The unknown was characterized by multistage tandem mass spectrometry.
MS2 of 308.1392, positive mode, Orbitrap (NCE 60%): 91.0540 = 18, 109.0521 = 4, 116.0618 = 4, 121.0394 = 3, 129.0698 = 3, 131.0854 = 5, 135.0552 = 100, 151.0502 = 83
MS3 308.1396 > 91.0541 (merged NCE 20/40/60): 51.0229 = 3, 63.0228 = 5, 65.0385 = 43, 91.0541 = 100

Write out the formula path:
C18H18N3O2+ -(C11H11N3O2)-> C7H7+
{"adduct": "[M+H]+", "formula": "C18H17N3O2", "smiles": "Cn1ccc(-c2noc(C(c3ccccc3)C3CC3)n2)cc1=O"}
